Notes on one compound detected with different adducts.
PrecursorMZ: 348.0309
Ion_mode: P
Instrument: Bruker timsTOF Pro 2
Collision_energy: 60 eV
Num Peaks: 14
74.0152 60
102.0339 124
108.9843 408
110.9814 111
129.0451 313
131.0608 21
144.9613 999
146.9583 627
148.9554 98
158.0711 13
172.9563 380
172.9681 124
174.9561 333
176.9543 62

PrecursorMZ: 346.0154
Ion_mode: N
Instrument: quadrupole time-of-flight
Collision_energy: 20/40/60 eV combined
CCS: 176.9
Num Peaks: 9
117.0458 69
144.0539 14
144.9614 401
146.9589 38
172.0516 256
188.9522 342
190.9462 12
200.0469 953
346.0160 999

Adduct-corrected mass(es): 347.0236 from 348.0309 as [M+H]+, 347.0227 from 346.0154 as [M-H]-.
1. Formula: C16H11Cl2N3O2
2. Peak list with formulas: from the [M+H]+ precursor, 172.9563 C7H3Cl2O+, 144.9613 C6H3Cl2+, 129.0451 C8H5N2+, 108.9843 C6H2Cl+, 74.0152 C6H2+
3. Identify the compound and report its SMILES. Nc1nc(COC(=O)c2cccc(Cl)c2Cl)nc2ccccc12
